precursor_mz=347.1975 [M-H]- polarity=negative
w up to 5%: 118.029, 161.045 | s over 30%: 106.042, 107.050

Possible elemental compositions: C19H28N2O4 (-0.4 ppm), C13H29N6O3P (+2.6 ppm), C12H25FN8O3 (+4.1 ppm), C19H28F4O (-8.2 ppm), C19H29ClN4 (-9.5 ppm); 30 CHNOPSFCl formulas within 10 ppm. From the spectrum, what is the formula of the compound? C19H28N2O4. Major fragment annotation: 107.050 C7H7O-; 106.042 C7H6O-. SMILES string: O=C(CN(Cc1cccc(O)c1)C1CCC(O)CC1)N1CCOCC1. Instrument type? Bruker timsTOF Pro 2. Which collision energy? 60 eV. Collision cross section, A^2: 186.8.
